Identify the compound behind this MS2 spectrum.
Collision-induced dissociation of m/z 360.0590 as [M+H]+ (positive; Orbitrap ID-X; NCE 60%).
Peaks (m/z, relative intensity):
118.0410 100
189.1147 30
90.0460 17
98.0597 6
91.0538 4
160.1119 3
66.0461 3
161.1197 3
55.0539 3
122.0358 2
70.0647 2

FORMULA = C18H18BrNO2
SMILES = O=C(c1ccc(COc2ccc(Br)cc2)cc1)N1CCCC1
NAME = 1-{4-[(4-bromophenoxy)methyl]benzoyl}pyrrolidine
